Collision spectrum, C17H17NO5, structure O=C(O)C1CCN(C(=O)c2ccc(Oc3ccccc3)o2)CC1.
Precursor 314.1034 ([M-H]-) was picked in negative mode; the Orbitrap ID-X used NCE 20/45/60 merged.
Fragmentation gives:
314.1027 / 999 (C17H16NO5-) | 65.0027 / 443 (C4HO-) | 176.0709 / 282 (C10H10NO2-) | 93.0340 / 264 (C6H5O-) | 63.9949 / 37 (C4O-) | 194.0814 / 34 (C10H12NO3-) | 270.1128 / 26 (C16H16NO3-)
